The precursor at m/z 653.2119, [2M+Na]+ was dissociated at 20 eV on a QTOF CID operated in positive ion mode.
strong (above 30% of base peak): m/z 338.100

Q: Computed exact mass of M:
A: 315.1107
Q: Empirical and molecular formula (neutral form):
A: C17H17NO5
Q: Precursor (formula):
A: C34H34N2NaO10+
Q: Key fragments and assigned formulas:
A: 338.100 C17H17NNaO5+
